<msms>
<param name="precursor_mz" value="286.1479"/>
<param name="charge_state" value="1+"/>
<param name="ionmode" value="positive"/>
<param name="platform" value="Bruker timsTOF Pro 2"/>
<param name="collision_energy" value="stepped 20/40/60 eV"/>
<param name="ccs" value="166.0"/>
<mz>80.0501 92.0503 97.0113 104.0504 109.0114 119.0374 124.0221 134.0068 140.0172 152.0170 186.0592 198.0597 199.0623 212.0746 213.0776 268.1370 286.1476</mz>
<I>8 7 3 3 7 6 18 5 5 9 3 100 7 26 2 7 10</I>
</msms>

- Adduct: [M+H]+
- What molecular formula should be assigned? C14H23NO3S
- Annotation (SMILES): CCS(=O)(=O)c1ccccc1NCC(O)C(C)(C)C
